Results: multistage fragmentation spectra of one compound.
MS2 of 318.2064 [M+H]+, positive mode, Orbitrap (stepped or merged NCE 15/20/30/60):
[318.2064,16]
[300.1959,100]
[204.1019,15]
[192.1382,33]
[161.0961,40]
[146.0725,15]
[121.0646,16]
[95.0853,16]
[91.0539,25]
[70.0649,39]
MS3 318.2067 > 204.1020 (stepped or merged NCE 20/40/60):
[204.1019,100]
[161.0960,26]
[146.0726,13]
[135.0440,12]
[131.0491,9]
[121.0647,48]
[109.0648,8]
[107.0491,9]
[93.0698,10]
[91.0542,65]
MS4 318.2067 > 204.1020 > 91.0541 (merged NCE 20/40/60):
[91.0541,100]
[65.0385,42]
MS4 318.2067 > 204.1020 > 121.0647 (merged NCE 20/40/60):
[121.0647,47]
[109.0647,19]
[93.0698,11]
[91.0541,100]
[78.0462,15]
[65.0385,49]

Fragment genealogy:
C19H28NO3+ -(C7H14O)-> C12H14NO2+ -(C5H7NO2)-> C7H7+
C19H28NO3+ -(C7H14O)-> C12H14NO2+ -(C4H5NO)-> C8H9O+
Which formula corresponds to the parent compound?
C19H27NO3
Structure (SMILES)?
COc1ccccc1C1CCCN1C(=O)CC1(O)CCCCC1
State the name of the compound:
2-(1-hydroxycyclohexyl)-1-[2-(2-methoxyphenyl)pyrrolidin-1-yl]ethan-1-one
